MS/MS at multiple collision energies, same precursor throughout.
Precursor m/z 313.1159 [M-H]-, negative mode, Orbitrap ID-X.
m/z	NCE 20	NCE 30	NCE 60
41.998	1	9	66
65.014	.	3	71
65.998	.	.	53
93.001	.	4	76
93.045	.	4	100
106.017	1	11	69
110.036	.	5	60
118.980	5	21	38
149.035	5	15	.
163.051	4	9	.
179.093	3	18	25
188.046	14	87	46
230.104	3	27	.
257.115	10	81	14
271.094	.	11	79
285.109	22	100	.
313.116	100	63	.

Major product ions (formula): 230.104 C11H12N5O-; 65.998 C3NO-; 65.014 C3HN2-; 41.998 CNO-
Composition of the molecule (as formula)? C13H14N8O2
Give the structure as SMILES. n1cnc(-n2[nH]cc(-n3ccnn3)c2=O)cc1N1CCOCC1
State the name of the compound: Molidustat
